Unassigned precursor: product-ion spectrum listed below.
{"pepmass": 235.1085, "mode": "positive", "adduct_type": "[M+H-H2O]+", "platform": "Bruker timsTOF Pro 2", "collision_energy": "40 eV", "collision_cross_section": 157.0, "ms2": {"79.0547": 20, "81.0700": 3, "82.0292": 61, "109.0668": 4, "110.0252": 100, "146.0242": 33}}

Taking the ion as [M+H-H2O]+, the neutral mass is 235.1085 + 17.0033 = 252.1118 Da.
10 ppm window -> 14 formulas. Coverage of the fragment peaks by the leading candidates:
C9H17FN2O5 -1.4 ppm, 40%
C12H16N2O4 +3.1 ppm, 100%
C10H21O5P -3.5 ppm, 12%
C7H17ClN6O2 +6.5 ppm, 100%
C10H13FN6O -6.7 ppm, 40%
Result: C12H16N2O4 (+3.1 ppm, RDBE 6). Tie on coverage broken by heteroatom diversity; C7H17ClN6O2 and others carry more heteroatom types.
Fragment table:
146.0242 C8H4NO2+, loss of C4H11NO
110.0252 C5H4NO2+, loss of C7H11NO
109.0668 C7H9O+, loss of C5H6N2O2
82.0292 C4H4NO+, loss of C8H11NO2
81.0700 C6H9+, loss of C6H6N2O3
79.0547 C6H7+, loss of C6H8N2O3
Substructures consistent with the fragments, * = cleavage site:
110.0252 *C(=O)c1ocnc1C
109.0668 *CC(CC1CC1)C(*)=O
82.0292 *c1ocnc1C
81.0700 *CC(*)CC1CC1
Best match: C1CC1CC(CNC(=O)c1ocnc1C)C(=O)O [C12H16N2O4]
